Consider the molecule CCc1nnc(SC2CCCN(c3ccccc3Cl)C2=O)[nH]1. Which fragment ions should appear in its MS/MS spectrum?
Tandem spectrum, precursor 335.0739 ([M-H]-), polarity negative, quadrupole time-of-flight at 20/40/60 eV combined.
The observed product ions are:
peak_mz      rel_int      Annotation
96.0576      7            C4H6N3-
99.0149      10           C4H5NS-
127.0213     42
128.0291     100          C4H6N3S-
335.0742     18           C15H16ClN4OS-
Collision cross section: 175.4
